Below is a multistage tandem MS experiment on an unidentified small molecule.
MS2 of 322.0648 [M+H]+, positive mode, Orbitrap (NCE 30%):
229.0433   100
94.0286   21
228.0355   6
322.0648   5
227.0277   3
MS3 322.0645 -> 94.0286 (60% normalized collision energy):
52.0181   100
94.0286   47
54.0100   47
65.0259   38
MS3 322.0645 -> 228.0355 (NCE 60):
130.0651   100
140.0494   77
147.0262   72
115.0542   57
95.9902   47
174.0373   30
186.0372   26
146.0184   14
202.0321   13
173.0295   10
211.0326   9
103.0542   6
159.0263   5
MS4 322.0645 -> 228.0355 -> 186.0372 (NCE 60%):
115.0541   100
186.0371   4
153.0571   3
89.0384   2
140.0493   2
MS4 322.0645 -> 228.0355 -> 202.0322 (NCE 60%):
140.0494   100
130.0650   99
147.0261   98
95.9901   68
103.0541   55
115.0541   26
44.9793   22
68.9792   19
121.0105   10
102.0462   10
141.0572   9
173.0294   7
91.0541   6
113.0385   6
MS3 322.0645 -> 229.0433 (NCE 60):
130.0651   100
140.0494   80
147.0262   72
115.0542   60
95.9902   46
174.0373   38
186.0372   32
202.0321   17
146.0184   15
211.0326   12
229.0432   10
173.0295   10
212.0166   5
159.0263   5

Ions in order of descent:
C17H12N3O2S+ -(C12H8N2OS)-> C5H4NO+
C17H12N3O2S+ -(C5H4NO)-> C12H8N2OS+ -(CNO)-> C11H8NS+
C17H12N3O2S+ -(C5H4NO)-> C12H8N2OS+ -(CN)-> C11H8NOS+
C17H12N3O2S+ -(C5H3NO)-> C12H9N2OS+
1. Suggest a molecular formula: C17H11N3O2S
2. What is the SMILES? O=c1c2cc(-c3ccccc3)sc2ncn1N=Cc1ccco1
